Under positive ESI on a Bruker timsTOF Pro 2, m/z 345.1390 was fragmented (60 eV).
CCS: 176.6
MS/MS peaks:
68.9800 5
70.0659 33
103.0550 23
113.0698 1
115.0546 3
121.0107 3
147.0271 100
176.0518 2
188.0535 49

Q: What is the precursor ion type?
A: [M+H]+
Q: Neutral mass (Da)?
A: 344.1307
Q: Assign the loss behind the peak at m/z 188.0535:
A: C6H11N3O2
Q: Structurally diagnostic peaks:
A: 70.0659 = pyrrolinium (proline/pyrrolidine immonium)
Q: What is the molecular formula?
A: C17H20N4O2S
Q: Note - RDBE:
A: 10
Q: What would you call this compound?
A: (2S)-N2-{[3-(2-methyl-1,3-thiazol-4-yl)phenyl]methyl}pyrrolidine-1,2-dicarboxamide
Q: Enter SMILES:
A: Cc1nc(-c2cccc(CNC(=O)C3CCCN3C(N)=O)c2)cs1
